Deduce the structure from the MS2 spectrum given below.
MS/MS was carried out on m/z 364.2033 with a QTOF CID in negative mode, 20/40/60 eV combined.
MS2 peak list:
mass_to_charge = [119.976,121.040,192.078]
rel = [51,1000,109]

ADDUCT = [M-H]-
FORMULA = C22H27N3O2
SMILES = CCc1ccc(C2CCCN(C(=O)CCNC(=O)c3ccncc3)C2)cc1
